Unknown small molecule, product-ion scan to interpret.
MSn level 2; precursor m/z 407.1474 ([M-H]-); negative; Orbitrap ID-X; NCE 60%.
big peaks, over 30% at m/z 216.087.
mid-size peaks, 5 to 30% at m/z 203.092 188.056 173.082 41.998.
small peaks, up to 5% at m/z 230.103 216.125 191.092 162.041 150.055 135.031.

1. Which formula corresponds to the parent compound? C20H20N6O4
2. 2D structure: COC(=O)c1ccc(NC(=O)Cn2cnc3nc(N4CCCC4)ncc3c2=O)cc1
